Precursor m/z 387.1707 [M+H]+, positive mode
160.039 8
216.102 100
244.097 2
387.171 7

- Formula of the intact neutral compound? C24H22N2O3
- What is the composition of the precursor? C24H23N2O3+
- What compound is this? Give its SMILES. CC(C)CC(C(=O)Nc1ccc2ccccc2c1)N1C(=O)c2ccccc2C1=O
- Can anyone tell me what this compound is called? 2-(1,3-dioxo-1,3-dihydro-2H-isoindol-2-yl)-4-methyl-N-(2-naphthyl)pentanamide
- Instrument: Orbitrap ID-X
- Energy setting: 15% (normalized)
